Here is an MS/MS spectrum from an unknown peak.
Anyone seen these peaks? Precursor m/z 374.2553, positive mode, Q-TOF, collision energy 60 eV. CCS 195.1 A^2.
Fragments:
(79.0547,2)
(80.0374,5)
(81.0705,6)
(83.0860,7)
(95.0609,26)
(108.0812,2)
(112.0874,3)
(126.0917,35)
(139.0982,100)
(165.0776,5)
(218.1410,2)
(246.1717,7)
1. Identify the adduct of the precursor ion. [M+H]+
2. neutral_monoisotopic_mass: 373.2478
3. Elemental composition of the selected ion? C20H32N5O2+
4. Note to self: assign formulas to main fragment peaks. 246.1717 C13H20N5+; 165.0776 C7H9N4O+; 139.0982 C6H11N4+; 126.0917 C7H12NO+; 83.0860 C6H11+; 81.0705 C6H9+; 80.0374 C4H4N2+
5. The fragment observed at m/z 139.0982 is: C6H11N4+
6. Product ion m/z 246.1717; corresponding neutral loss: C7H12O2
7. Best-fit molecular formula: C20H31N5O2
8. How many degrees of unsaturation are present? 8
9. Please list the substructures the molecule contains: amide, pyrimidine
10. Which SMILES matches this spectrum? CN(C)c1cc(NC(=O)C2CCC(NC(=O)CC3CCCC3)CC2)ncn1
11. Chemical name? 4-(2-cyclopentylacetamido)-N-[6-(dimethylamino)pyrimidin-4-yl]cyclohexane-1-carboxamide
